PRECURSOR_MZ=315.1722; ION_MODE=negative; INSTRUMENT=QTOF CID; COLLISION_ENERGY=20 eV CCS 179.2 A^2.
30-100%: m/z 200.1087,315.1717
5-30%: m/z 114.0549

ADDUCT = [M-H]-
CANDIDATE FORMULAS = C10H26ClFN6O2 (+1.6 ppm), C18H24N2O3 (+2.5 ppm), C8H25FN8O2S (-3.3 ppm), C13H25ClN6O (+5.2 ppm), C12H25N6O2P (+5.7 ppm); 24 CHNOPSFCl formulas within 10 ppm
FORMULA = C18H24N2O3
PRECURSOR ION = C18H23N2O3-
GROUPS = amide; alcohol; benzene ring
SMILES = c1cc(NC(=O)C2CC=CC2)ccc1CC(=O)NC(CC)CO
